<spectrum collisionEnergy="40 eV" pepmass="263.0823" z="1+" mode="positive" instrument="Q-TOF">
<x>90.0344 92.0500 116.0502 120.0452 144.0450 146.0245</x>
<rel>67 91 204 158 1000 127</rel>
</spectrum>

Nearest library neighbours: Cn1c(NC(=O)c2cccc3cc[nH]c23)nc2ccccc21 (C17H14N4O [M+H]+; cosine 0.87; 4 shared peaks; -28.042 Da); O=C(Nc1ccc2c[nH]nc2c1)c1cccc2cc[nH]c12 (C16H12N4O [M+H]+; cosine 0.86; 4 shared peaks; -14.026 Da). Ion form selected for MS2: [M+H-NH3]+. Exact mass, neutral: 279.1008. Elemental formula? C16H13N3O2. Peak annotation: 146.0245 C8H4NO2+, 144.0450 C9H6NO+, 120.0452 C7H6NO+, 116.0502 C8H6N+, 92.0500 C6H6N+. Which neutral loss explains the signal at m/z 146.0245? C8H7N. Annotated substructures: amide; benzene ring; indole. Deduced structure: NC(=O)c1ccccc1NC(=O)c1c[nH]c2ccccc12.
